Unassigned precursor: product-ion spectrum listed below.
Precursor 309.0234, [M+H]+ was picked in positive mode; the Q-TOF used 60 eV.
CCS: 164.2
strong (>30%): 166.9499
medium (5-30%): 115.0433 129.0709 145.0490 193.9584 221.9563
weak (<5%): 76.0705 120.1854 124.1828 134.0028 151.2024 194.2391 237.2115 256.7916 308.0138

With [M+H]+ as the ion type, we get M = 309.0234 - 1.0073 = 308.0161.
Allowing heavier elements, C13H13BrN2O2 fits at +0.3 ppm (RDBE 8).
The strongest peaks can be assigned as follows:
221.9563 C9H5BrNO+, loss of C4H9NO
115.0433 C8H5N+, loss of C5H9BrNO2
Substructures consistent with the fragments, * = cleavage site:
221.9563 *C(=O)c1cc2c(Br)cccc2[nH]1
115.0433 *c1cc2c(*)cccc2[nH]1
Final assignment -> 1-(4-bromo-1H-indole-2-carbonyl)-3-methylazetidin-3-ol, C13H13BrN2O2, CC1(O)CN(C(=O)c2cc3c(Br)cccc3[nH]2)C1
